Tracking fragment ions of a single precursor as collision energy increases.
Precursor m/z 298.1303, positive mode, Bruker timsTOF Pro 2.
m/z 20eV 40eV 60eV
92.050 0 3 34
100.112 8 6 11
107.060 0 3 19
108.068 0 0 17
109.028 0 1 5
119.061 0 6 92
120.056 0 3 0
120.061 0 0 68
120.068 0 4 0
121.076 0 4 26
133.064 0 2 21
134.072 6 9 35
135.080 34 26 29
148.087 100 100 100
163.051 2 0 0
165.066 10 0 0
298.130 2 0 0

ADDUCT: [M+H]+
FRAGMENTS: 148.087 C8H10N3+; 134.072 C7H8N3+; 121.076 C7H9N2+; 119.061 C7H7N2+; 108.068 C6H8N2+; 107.060 C6H7N2+; 92.050 C6H6N+
FORMULA: C15H15N5O2
SMILES: Cc1ccoc1-c1nnc(CN2CCc3cncnc3C2)o1
